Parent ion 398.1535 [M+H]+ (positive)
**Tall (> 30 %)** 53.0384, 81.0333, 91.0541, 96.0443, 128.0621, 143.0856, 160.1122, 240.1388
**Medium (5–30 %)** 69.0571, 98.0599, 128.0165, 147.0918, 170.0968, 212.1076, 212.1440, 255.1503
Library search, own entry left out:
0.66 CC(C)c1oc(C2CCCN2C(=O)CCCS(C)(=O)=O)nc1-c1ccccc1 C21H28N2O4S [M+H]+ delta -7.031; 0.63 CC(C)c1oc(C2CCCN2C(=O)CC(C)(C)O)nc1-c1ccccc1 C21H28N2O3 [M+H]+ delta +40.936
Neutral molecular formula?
C21H23N3O3S
What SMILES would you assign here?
CC(C)c1oc(C2CCCN2S(=O)(=O)c2ccccn2)nc1-c1ccccc1
MS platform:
Orbitrap ID-X
CE:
NCE 60
